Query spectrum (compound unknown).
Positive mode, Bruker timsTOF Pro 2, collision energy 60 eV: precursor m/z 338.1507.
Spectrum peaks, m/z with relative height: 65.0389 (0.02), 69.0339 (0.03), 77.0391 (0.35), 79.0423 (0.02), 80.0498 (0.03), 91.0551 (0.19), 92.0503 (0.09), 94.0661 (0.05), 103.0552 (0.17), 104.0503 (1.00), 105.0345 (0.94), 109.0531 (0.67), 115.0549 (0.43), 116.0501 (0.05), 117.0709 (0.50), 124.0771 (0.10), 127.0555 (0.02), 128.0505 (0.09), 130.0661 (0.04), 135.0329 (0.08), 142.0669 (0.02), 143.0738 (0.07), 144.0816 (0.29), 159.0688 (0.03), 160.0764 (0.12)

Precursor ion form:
[M+H]+
Formula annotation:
C19H19N3O3
What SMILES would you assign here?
COc1ccccc1NC(=O)NCCc1coc(-c2ccccc2)n1
Identity:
1-(2-methoxyphenyl)-3-[2-(2-phenyl-1,3-oxazol-4-yl)ethyl]urea
